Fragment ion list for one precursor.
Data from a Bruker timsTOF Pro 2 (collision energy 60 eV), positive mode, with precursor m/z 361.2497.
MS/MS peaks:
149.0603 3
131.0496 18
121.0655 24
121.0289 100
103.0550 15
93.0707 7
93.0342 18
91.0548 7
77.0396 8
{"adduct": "[M+H]+", "precursor_ion": "C21H33N2O3+", "formula": "C21H32N2O3", "rdbe": "7", "groups": "amide; alcohol; tertiary amine; benzene ring; piperazine", "smiles": "CCOc1ccccc1C(=O)N1CCN(CC(O)CC2CCCC2)CC1"}
